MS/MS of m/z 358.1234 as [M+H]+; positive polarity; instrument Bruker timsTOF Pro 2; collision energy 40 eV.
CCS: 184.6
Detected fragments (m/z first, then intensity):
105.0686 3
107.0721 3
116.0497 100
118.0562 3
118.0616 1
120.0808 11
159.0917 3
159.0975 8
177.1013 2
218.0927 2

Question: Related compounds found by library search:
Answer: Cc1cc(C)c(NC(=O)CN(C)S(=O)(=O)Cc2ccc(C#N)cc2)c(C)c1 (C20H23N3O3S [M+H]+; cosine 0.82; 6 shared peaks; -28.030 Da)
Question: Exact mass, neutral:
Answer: 357.1147
Question: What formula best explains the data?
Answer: C18H19N3O3S
Question: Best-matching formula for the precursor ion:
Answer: C18H20N3O3S+
Question: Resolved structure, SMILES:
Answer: Cc1ccccc1NC(=O)CN(C)S(=O)(=O)Cc1ccc(C#N)cc1
